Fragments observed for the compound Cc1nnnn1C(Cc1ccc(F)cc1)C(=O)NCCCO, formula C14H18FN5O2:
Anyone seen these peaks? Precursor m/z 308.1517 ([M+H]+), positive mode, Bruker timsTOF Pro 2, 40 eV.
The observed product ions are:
{"ms2": {"84.044": [22, "C4H6NO+"], "91.054": [39, "C7H7+"], "103.055": 32, "107.061": 30, "109.045": [34, "C7H6F+"], "116.050": 30, "121.046": [18, "C8H6F+"], "123.062": [100, "C8H8F+"], "125.058": 4, "135.060": [23, "C9H8F+"], "151.076": 39, "162.059": 21, "171.062": 24, "208.088": 2}}
